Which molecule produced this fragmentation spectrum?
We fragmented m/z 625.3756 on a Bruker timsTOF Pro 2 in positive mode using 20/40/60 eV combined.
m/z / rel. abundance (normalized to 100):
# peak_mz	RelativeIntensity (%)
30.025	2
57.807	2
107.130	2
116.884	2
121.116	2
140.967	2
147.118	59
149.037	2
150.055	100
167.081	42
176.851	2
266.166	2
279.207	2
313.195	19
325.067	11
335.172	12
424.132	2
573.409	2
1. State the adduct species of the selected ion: [2M+H]+
2. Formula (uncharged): C19H24N2O2
3. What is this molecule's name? N-[2-(4-ethylphenyl)propan-2-yl]-2-(4-methyl-2-oxo-1,2-dihydropyridin-1-yl)acetamide
4. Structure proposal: CCc1ccc(C(C)(C)NC(=O)Cn2ccc(C)cc2=O)cc1
